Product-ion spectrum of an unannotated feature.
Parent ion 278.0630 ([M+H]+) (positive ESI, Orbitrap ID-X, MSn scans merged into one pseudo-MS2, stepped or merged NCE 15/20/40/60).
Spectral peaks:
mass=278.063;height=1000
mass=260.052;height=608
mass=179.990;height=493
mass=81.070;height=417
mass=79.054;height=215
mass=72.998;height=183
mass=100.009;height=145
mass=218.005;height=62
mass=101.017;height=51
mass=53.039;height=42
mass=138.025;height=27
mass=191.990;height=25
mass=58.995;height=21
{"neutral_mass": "277.0555", "precursor_ion": "C9H16N3O3S2+", "fragments": "260.052 C9H14N3O2S2+; 179.990 C3H6N3O2S2+; 81.070 C6H9+", "neutral_losses": "H2O (water) to 260.052", "formula": "C9H15N3O3S2", "rdbe": "4", "groups": "alcohol, sulfonamide, thiazole", "smiles": "NS(=O)(=O)c1cnc(NC2CCCC(O)C2)s1"}
